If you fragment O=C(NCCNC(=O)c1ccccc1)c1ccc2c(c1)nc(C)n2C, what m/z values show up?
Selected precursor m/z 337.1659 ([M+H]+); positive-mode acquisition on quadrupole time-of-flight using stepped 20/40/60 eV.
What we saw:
| m/z | abundance |
| :--- | :--- |
| 77.0389 | 3 |
| 104.0501 | 8 |
| 105.0345 | 2 |
| 130.0534 | 7 |
| 145.0769 | 38 |
| 147.0913 | 3 |
| 173.0721 | 100 |
| 337.1665 | 9 |
Ion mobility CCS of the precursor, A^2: 189.9
